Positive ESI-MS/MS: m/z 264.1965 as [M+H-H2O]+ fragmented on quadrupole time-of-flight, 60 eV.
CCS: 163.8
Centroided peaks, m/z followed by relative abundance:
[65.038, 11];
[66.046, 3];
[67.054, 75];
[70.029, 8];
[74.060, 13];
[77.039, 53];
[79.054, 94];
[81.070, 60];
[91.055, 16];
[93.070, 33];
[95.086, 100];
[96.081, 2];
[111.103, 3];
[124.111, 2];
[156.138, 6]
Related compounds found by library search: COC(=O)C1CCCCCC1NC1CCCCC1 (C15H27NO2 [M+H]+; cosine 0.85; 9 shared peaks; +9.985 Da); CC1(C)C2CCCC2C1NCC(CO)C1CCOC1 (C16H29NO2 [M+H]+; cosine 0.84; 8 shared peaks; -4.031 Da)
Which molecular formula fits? C16H27NO3
Looking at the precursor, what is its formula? C16H26NO2+
Resolved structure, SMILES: O=C(CCC1(O)CCC1)N1CCOC2(CCCCC2)C1
